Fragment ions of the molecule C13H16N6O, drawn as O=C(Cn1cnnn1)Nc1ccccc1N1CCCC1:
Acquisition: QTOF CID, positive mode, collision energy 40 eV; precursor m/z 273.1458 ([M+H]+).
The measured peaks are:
119.0617 0.56 "C7H7N2+"
131.0606 0.56 "C8H7N2+"
132.0676 0.49 "C8H8N2+"
133.0753 0.27 "C8H9N2+"
144.0698 0.35 "C9H8N2+"
145.0767 0.34 "C9H9N2+"
157.0747 0.24 "C10H9N2+"
159.0933 0.63 "C10H11N2+"
169.0762 1.00 "C11H9N2+"
170.0858 0.23 "C11H10N2+"
171.0932 0.33 "C11H11N2+"
172.1012 0.22 "C11H12N2+"
